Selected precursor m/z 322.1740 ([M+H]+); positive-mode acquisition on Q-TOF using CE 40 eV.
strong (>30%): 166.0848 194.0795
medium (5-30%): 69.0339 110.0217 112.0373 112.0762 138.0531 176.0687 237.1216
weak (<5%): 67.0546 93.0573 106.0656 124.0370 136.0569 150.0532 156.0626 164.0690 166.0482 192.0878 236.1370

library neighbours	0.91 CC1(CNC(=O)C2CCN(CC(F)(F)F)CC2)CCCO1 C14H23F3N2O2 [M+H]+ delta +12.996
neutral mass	321.1664
candidate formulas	C14H22F3N3O2 (+1.0 ppm), C12H19N9O2 (+1.7 ppm), C12H27N5OS2 (+3.2 ppm); 25 CHNOPSFCl formulas within 10 ppm
formula	C14H22F3N3O2
precursor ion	C14H23F3N3O2+
fragments	194.0795 C8H11F3NO+, 176.0687 C8H9F3N+, 166.0848 C7H11F3N+, 138.0531 C5H7F3N+, 112.0762 C6H10NO+
smiles	C1CN(CC(F)(F)F)CCC1C(=O)NCCNC(=O)C1CC1
